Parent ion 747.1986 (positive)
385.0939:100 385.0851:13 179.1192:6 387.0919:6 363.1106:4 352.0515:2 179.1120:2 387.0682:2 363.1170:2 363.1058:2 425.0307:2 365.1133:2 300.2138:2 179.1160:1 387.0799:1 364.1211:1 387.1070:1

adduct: [2M+Na]+
formula: C16H18N4O4S
fragments: 385.0939 C16H18N4NaO4S+
rdbe: 10
smiles: CCc1nc2n(n1)CCCC2NS(=O)(=O)c1ccc2c(c1)C(=O)OC2
instrument: Bruker timsTOF Pro 2
collision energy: 40 eV
ccs: 257.9
